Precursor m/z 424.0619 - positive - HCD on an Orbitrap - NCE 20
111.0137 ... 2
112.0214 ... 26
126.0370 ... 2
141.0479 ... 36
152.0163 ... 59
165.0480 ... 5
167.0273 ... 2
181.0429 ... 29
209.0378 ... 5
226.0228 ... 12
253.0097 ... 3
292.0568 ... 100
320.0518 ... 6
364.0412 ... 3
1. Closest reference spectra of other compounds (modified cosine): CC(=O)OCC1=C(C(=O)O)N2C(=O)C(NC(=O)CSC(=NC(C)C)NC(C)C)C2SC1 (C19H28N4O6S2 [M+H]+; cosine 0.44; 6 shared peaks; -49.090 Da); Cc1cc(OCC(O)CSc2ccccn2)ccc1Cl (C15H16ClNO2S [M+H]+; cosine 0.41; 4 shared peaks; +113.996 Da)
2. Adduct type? [M+H]+
3. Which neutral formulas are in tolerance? C15H15Cl2N9S (-0.5 ppm), C18H16ClFN3O4P (-1.1 ppm), C9H18F5N3O6S2 (-2.6 ppm), C17H17N3O6S2 (-3.0 ppm); 128 CHNOPSFCl formulas within 5 ppm
4. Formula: C17H17N3O6S2
5. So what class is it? Carboxylic acids and derivatives / Amino acids, peptides, and analogues
6. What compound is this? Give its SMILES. c1(SCC(=O)NC2C(=O)N3C(C(=O)O)=C(COC(C)=O)CSC23)ccncc1
7. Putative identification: cephapirin
